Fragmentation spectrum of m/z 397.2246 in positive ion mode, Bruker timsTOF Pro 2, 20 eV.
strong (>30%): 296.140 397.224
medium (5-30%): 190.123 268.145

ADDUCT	[M+H]+
NEUTRAL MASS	396.2161
FORMULA	C22H28N4O3
PRECURSOR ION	C22H29N4O3+
FRAGMENTS	296.140 C17H18N3O2+, 268.145 C16H18N3O+, 190.123 C12H16NO+
RDBE	11
SMILES	c1cccc(C(C(=O)Nc2ccc(N3CCOCC3)cn2)N2CCC(O)CC2)c1
